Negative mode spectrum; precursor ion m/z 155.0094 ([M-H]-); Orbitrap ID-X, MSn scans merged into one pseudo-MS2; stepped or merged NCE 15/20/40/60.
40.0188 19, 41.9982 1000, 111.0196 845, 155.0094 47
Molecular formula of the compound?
C5H4N2O4
Ion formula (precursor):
C5H3N2O4-
Signature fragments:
41.9982 = cyanate
Chemical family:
Organoheterocyclic compounds > Diazines > Pyrimidines and pyrimidine derivatives
Can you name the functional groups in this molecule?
carboxylic acid; pyrimidine
Top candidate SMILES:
C(=O)(O)c1cc(=O)[nH]c(=O)[nH]1
Common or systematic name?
Orotate
What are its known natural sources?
Homo sapiens
